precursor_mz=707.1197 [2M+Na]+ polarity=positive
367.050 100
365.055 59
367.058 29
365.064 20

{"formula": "C14H16Cl2N4O2", "precursor_ion": "C28H32Cl4N8NaO4+", "instrument": "Bruker timsTOF Pro 2", "collision_energy": "60 eV", "ccs": "240.3"}
